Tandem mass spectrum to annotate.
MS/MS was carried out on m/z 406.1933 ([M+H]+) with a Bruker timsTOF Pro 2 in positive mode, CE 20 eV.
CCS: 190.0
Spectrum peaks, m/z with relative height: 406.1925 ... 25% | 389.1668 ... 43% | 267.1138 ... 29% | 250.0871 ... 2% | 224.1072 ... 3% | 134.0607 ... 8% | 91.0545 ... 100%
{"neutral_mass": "405.1853", "precursor_ion": "C24H25FN3O2+", "fragments": "389.1668 C24H22FN2O2+; 267.1138 C16H15N2O2+; 91.0545 C7H7+", "neutral_losses": "H3N (ammonia) to 389.1668", "diagnostic_ions": "91.0545 = benzyl/tropylium", "formula": "C24H24FN3O2", "rdbe": "14", "groups": "amide, urea, benzene ring, aryl fluoride", "smiles": "NC(=O)c1cccc(CN(Cc2ccccc2)C(=O)NCCc2ccc(F)cc2)c1", "name": "3-{[benzyl({[2-(4-fluorophenyl)ethyl]carbamoyl})amino]methyl}benzamide"}
